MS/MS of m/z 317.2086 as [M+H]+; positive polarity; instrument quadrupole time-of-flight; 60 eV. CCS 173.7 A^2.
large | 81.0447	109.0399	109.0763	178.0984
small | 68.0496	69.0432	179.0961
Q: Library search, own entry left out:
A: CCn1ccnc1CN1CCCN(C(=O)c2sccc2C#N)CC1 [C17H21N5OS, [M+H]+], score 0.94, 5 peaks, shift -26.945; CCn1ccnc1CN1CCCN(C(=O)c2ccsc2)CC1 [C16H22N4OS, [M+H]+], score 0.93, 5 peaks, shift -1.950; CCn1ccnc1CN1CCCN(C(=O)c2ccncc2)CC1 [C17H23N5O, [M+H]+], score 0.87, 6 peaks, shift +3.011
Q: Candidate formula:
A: C16H24N6O
Q: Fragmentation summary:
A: 178.0984 C9H12N3O+, 109.0763 C6H9N2+, 109.0399 C5H5N2O+, 81.0447 C4H5N2+
Q: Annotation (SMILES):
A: n1(C)nccc1C(=O)N1CCCN(Cc2nccn2CC)CC1
